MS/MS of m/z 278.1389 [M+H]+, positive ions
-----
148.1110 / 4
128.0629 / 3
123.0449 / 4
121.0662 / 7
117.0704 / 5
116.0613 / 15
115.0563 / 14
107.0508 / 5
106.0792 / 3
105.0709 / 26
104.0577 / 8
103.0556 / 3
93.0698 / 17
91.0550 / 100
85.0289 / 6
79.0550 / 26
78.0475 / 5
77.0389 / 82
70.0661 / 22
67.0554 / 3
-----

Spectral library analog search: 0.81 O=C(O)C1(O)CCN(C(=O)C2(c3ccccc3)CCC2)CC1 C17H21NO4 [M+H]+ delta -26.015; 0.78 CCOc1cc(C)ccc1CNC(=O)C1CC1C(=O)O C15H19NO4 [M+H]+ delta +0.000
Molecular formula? C15H19NO4
Structural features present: carboxylic acid; amide; pyrrolidine; furan
Top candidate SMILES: CCc1ccc(C2CCCN2C(=O)C2CC2C(=O)O)o1
Instrument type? Bruker timsTOF Pro 2
Energy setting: 60 eV
CCS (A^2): 162.5
